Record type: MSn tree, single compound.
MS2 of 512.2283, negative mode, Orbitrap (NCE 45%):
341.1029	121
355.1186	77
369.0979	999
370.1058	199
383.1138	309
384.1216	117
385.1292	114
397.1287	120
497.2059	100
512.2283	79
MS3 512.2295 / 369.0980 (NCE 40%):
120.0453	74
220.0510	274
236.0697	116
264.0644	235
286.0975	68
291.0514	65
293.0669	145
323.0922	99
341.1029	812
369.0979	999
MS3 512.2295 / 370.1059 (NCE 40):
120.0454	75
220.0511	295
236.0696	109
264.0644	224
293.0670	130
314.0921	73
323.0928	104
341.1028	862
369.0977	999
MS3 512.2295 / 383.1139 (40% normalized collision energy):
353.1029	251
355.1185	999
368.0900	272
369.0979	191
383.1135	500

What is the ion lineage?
C29H30N5O4-, minus C8H17NO gives C21H13N4O3-
C29H30N5O4-, minus C7H15NO gives C22H15N4O3-
Selected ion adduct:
[M-H]-
What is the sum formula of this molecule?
C29H31N5O4
So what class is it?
Benzenoids > Benzene and substituted derivatives > Anilides
Deduced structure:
COc1cc2c(Nc3ccc(NC(=O)c4ccccc4)cc3)ncnc2cc1OCCCN1CCOCC1
